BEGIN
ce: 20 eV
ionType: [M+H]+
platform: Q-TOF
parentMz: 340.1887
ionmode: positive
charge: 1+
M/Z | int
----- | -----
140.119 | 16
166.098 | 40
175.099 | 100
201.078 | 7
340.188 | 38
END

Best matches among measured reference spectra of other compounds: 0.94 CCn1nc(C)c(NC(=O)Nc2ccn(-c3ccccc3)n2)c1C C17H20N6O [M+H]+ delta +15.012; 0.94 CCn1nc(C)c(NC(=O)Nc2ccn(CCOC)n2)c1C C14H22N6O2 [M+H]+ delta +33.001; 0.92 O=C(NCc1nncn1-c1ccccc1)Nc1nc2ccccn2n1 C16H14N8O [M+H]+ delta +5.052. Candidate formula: C17H21N7O. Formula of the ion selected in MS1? C17H22N7O+. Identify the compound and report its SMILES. CCCc1cc(NC(=O)Nc2ccn(Cc3ccncc3)n2)n(C)n1.
